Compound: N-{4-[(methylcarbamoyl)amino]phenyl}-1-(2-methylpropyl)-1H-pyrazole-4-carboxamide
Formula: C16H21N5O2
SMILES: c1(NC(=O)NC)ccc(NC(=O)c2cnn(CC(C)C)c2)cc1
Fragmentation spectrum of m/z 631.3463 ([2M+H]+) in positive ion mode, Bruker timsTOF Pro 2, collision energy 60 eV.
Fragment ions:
[69.0465 2.1] C3H5N2+
[95.0221 3.3] C4H3N2O+
[125.1070 3.7] C7H13N2+
[133.0643 20.5]
[151.0873 31.9] C8H11N2O+
[203.0941 3.5] C10H11N4O+
[229.0725 22.4] C11H9N4O2+
[259.1433 2.1]
[285.1350 100.0] C15H17N4O2+
[286.1315 4.5] C14H16N5O2+
Collision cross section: 259.9
